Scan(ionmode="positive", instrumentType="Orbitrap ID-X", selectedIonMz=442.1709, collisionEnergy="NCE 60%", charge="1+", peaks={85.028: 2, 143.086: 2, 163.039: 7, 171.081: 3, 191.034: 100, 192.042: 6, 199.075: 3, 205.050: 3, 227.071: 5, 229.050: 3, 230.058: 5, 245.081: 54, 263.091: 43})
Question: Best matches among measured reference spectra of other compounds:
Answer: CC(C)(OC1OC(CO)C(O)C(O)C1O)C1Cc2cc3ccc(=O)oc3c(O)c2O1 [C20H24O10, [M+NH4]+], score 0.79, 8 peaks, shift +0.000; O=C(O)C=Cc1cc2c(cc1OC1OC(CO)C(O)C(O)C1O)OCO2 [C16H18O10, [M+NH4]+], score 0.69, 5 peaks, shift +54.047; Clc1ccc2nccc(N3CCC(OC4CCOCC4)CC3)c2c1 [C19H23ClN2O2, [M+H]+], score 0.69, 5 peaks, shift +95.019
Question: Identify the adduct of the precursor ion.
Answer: [M+NH4]+
Question: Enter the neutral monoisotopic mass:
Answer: 424.1369
Question: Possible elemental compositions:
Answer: C20H24O10 (+0.3 ppm), C22H18F6N2 (-0.8 ppm), C16H28F4O4S2 (+1.3 ppm); 109 CHNOPSFCl formulas within 5 ppm
Question: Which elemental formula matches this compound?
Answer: C20H24O10
Question: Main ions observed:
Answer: 263.091 C14H15O5+, 245.081 C14H13O4+, 192.042 C10H8O4+, 191.034 C10H7O4+, 163.039 C9H7O3+
Question: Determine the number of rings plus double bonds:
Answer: 9
Question: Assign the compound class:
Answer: Coumarins and derivatives / Coumarin glycosides
Question: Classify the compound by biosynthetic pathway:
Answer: Shikimates and Phenylpropanoids / Coumarins / Furocoumarins
Question: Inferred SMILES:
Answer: CC(C)(O)C1Cc2cc3ccc(=O)oc3c(OC3OC(CO)C(O)C(O)C3O)c2O1
Question: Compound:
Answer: Rutarin
Question: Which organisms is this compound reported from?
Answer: Atalantia racemosa
